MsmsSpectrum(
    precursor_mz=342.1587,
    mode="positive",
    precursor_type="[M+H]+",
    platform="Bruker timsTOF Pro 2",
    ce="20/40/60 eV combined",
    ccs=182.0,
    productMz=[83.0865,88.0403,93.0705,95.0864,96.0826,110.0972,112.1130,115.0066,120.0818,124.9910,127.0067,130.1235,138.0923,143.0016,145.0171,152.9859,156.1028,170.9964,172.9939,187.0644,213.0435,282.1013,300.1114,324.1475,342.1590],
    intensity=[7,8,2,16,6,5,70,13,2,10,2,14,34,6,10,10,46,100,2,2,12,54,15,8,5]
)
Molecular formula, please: C16H24ClN3O3. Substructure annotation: alcohol, urea, pyridine, aryl chloride. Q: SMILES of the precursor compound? c1c(Cl)cnc(OC(C)C)c1NC(=O)N1CCCC(C)(O)CC1. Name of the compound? N-[5-chloro-2-(propan-2-yloxy)pyridin-3-yl]-4-hydroxy-4-methylazepane-1-carboxamide.
